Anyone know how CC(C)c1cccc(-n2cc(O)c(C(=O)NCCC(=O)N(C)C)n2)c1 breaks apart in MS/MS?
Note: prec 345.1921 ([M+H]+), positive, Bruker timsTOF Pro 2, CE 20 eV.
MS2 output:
100.076   2 "C5H10NO+"
229.098   23 "C13H13N2O2+"
246.125   3 "C13H16N3O2+"
258.125   32 "C14H16N3O2+"
283.108   3 "C16H15N2O3+"
300.135   100 "C16H18N3O3+"
345.193   13 "C18H25N4O3+"
CCS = 195.7
